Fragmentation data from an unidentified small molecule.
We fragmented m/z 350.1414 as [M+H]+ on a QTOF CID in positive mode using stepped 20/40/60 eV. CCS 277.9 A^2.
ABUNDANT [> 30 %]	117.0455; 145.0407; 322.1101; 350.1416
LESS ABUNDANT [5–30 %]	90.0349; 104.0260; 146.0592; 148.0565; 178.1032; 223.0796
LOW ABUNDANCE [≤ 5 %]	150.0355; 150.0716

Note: [M+H]+ assumed; M = 350.1414 - 1.0073 = 349.1341 Da.
Elemental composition C19H16FN5O (+0.7 ppm, RDBE 14), picked from 63 formulas within 10 ppm.
So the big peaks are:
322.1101 C17H13FN5O+, loss of ethylene (C2H4)
223.0796 C15H10FN+, loss of C4H7N4O
178.1032 C11H13FN+, loss of C8H4N4O
150.0716 C9H9FN+, loss of C10H8N4O
150.0355 C8H5FNO+, loss of C11H12N4
148.0565 C9H7FN+, loss of C10H10N4O
Pieces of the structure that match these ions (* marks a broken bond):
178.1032 *N1CC2(CCC2)c2c(F)cccc21
We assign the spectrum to 4'-fluoro-1'-[4-(1H-1,2,3,4-tetrazol-1-yl)benzoyl]-1',2'-dihydrospiro[cyclobutane-1,3'-indole], formula C19H16FN5O, SMILES O=C(c1ccc(-n2cnnn2)cc1)N1CC2(CCC2)c2c(F)cccc21.
